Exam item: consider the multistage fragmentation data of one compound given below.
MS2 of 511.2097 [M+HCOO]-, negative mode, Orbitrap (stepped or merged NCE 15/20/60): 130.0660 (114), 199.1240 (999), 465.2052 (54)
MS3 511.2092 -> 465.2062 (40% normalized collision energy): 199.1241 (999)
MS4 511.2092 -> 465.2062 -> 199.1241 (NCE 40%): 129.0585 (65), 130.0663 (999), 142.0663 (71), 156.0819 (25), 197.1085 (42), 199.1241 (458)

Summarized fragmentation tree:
C28H27N6O4- -(CH2O2)-> C27H25N6O2- -(C14H10N4O2)-> C13H15N2-
Q: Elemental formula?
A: C27H26N6O2
Q: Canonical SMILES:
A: O=C(Nc1cccc(Cn2nc3ccccn3c2=O)c1)N1CCCC(c2cc3ccccc3[nH]2)C1
